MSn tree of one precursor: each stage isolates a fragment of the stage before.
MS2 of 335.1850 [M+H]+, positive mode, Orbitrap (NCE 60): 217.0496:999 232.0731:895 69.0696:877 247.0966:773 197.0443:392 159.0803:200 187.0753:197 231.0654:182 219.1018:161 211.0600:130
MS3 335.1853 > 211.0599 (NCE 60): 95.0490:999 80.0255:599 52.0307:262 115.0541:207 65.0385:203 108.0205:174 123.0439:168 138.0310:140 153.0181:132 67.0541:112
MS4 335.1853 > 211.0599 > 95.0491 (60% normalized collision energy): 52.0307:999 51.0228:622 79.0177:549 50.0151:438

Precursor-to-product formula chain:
C19H27O5+ -(C9H16)-> C10H11O5+
Molecular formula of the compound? C19H26O5
Report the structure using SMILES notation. COC(=O)c1c2c(c(OC)c3c1CCC(C)(C)O3)OC(C)(C)CC2
